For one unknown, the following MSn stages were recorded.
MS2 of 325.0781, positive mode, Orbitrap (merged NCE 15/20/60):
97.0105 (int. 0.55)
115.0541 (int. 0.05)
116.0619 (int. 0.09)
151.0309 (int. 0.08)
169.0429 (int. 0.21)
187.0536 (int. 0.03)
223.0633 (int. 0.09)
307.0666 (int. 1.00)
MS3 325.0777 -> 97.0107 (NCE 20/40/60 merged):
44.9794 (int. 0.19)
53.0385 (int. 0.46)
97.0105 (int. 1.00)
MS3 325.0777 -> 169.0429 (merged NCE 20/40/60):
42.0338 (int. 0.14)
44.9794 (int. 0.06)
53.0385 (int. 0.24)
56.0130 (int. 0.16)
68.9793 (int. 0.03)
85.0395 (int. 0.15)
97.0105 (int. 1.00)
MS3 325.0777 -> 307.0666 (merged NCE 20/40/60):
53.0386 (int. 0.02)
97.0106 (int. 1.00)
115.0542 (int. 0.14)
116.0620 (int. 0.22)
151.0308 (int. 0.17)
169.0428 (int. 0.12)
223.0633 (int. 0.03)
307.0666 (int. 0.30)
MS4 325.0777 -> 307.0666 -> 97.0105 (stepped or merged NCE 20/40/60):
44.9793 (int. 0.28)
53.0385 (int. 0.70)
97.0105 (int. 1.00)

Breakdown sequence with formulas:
C15H18ClN2O2S+ -(C10H13ClN2O2)-> C5H5S+
C15H18ClN2O2S+ -(C8H9ClO)-> C7H9N2OS+
C15H18ClN2O2S+ -(H2O)-> C15H16ClN2OS+ -(C10H11ClN2O)-> C5H5S+
Give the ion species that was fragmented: [M+H]+. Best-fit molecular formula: C15H17ClN2O2S. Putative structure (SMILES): O=C(NCCC(O)c1cccc(Cl)c1)NCc1cccs1.
